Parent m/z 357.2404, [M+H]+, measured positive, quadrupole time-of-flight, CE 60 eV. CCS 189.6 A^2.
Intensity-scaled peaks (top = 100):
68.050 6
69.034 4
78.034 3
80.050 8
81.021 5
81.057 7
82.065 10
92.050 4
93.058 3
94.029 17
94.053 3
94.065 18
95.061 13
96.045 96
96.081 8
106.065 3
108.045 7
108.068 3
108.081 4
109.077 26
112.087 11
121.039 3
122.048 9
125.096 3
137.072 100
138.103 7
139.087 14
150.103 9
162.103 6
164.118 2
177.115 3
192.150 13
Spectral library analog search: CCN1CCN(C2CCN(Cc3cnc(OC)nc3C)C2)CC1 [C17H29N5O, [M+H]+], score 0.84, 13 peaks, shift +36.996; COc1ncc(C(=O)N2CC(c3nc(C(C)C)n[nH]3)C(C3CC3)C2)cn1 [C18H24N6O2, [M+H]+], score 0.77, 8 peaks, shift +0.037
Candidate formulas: C19H28N6O (+1.9 ppm), C15H33FN2O6 (+2.4 ppm), C16H32N6OS (-7.6 ppm), C13H33ClN6O3 (+8.0 ppm); 27 CHNOPSFCl formulas within 10 ppm
From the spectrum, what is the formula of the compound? C19H28N6O
Write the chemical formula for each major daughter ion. 192.150 C11H18N3+; 139.087 C7H11N2O+; 137.072 C7H9N2O+; 112.087 C5H10N3+; 109.077 C6H9N2+; 95.061 C5H7N2+; 94.065 C6H8N+; 94.029 C5H4NO+
Predicted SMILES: COc1ncc(CN2CC(c3nc(C(C)C)n[nH]3)C(C3CC3)C2)c(C)n1
